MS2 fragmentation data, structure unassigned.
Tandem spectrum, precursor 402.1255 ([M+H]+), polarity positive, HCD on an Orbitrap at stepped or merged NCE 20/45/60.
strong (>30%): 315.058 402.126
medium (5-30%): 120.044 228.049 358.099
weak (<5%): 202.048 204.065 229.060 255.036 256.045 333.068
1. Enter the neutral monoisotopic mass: 401.1187
2. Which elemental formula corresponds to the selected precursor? C20H18F2N3O4+
3. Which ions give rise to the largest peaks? 358.099 C18H14F2N3O3+, 315.058 C16H9F2N2O3+, 255.036 C14H5F2N2O+, 228.049 C13H6F2N2+
4. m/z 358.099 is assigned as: C18H14F2N3O3+
5. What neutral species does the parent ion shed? C4H9NO (morpholine) to 315.058
6. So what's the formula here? C20H17F2N3O4
7. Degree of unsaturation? 13
8. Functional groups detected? ester; methoxy; aniline nitrogen; benzene ring; morpholine; pyrimidine; aryl fluoride
9. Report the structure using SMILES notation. COC(=O)c1ccc2c(=O)n(-c3cc(F)cc(F)c3)c(N3CCOCC3)nc2c1
10. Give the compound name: METHYL 3-(3,5-DIFLUOROPHENYL)-2-(MORPHOLIN-4-YL)-4-OXO-3,4-DIHYDROQUINAZOLINE-7-CARBOXYLATE
